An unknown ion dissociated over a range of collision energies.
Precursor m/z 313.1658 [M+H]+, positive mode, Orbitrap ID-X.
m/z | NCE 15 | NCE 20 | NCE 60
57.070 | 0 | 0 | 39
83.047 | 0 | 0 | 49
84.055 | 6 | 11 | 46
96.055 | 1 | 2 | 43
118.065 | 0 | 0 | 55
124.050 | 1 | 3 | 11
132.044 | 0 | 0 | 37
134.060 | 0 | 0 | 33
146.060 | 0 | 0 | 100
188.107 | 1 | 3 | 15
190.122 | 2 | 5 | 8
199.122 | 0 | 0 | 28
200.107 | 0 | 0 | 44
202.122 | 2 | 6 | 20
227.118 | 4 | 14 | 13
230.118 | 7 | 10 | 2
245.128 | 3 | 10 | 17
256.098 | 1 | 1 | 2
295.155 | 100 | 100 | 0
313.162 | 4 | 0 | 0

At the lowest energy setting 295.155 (C17H19N4O+) is the base peak; at the highest, 146.060 (C9H8NO+) is.
fragments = 295.155 C17H19N4O+, 245.128 C14H17N2O2+, 230.118 C14H16NO2+, 227.118 C14H15N2O+, 202.122 C13H16NO+, 200.107 C13H14NO+, 199.122 C13H15N2+, 188.107 C12H14NO+
formula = C17H20N4O2
smiles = CC(C)Cn1ccc2c(OCC(=O)Nc3ccn[nH]3)cccc21
name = 2-((1-isobutyl-1H-indol-4-yl)oxy)-N-(1H-pyrazol-3-yl)acetamide
